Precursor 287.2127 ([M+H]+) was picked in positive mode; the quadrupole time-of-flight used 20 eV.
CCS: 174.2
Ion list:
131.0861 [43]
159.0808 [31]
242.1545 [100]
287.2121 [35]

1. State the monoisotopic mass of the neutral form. 286.2045
2. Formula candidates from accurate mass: C18H26N2O (+3.2 ppm), C13H26F4N2 (+7.7 ppm), C15H30N2OS (-8.6 ppm); 8 CHNOPSFCl formulas within 10 ppm
3. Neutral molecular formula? C18H26N2O
4. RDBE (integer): 7
5. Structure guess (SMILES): Cc1cccc(C2(C(=O)NCC(C3CC3)N(C)C)CC2)c1
